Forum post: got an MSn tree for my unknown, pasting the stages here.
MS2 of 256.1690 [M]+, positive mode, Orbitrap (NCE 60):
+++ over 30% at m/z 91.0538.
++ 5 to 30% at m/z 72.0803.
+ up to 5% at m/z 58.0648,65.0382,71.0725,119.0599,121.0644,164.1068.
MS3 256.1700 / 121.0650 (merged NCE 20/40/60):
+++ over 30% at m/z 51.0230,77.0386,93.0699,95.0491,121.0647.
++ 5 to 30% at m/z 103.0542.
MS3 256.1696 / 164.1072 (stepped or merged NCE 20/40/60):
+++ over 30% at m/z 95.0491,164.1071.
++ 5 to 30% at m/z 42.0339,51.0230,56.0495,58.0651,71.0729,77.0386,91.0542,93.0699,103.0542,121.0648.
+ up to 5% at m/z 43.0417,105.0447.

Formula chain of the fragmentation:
C17H22NO+, minus C9H13N gives C8H9O+
C17H22NO+, minus C7H8 gives C10H14NO+
1. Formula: C17H22NO+
2. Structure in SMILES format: C[N+](C)(CCOc1ccccc1)Cc1ccccc1
3. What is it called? Bephenium
